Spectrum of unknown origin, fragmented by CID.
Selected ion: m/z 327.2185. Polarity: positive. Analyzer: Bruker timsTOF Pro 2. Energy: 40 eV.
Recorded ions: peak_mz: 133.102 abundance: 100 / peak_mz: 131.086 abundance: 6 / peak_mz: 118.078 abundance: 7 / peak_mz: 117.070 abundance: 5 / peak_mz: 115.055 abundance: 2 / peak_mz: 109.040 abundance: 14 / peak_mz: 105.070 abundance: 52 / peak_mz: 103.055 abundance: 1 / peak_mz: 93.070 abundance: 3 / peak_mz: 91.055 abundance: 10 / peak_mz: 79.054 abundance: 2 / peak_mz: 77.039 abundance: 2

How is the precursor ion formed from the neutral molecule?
[M+H]+
Exact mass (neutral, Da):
326.2107
Any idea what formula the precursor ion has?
C19H27N4O+
Which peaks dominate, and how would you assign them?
133.102 C10H13+; 109.040 C5H5N2O+; 105.070 C8H9+
What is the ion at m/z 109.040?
C5H5N2O+
Which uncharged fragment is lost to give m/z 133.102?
C9H14N4O
Indicative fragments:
91.055 = benzyl/tropylium
Best-fit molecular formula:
C19H26N4O
Calculate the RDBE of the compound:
9
Identify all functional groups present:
amide; tertiary amine; benzene ring; piperazine; pyrazole
Record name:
1-(5-methyl-1H-pyrazole-4-carbonyl)-4-{[4-(propan-2-yl)phenyl]methyl}piperazine
Identify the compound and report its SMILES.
Cc1[nH]ncc1C(=O)N1CCN(Cc2ccc(C(C)C)cc2)CC1
